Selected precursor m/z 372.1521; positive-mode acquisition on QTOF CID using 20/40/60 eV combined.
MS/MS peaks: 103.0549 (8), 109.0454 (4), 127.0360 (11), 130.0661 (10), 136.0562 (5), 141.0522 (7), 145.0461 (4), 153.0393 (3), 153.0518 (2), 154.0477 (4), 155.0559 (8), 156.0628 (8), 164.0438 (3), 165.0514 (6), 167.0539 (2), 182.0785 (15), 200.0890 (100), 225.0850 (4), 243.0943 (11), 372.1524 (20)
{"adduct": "[M+H]+", "diagnostic_ions": "109.0454 = fluorobenzyl", "formula": "C20H19F2N3O2", "smiles": "c1(C#N)cccc(C(C)NC(=O)N2CCOC(c3ccc(F)c(F)c3)C2)c1"}
